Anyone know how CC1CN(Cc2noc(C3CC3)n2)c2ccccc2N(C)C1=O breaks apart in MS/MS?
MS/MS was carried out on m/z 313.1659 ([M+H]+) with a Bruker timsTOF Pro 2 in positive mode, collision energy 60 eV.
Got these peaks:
92.050 11
131.061 23
132.069 59
133.077 100
145.077 59
157.066 10
172.088 37
211.098 11
Collision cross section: 173.9
